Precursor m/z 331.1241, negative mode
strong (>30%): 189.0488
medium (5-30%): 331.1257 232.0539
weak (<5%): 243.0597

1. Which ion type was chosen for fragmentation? [M-H]-
2. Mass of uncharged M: 332.1307
3. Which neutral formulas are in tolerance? C16H20N4O2S (+2.0 ppm), C14H25N2O3PS (-2.9 ppm), C12H20N4O7 (-5.5 ppm), C17H21N2O3P (+7.2 ppm), C10H25ClN4O4S (+8.6 ppm); 64 CHNOPSFCl formulas within 10 ppm
4. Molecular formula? C16H20N4O2S
5. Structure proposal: CN(C)C(=O)CCNC(=O)Nc1nc(Cc2ccccc2)cs1
6. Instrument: Bruker timsTOF Pro 2
7. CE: 20 eV
8. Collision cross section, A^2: 184.8
